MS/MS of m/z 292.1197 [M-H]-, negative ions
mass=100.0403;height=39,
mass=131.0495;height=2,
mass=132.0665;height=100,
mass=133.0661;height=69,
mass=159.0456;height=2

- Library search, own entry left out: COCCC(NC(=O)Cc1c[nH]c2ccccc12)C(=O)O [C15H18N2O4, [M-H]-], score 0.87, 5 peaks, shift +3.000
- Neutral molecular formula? C15H19NO5
- Substructures: carboxylic acid; amide; methoxy; benzene ring
- Structure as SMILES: COCCC(NC(=O)C1CCOc2ccccc21)C(=O)O
- Which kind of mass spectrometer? Bruker timsTOF Pro 2
- Collision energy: 40 eV
- CCS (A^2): 173.3
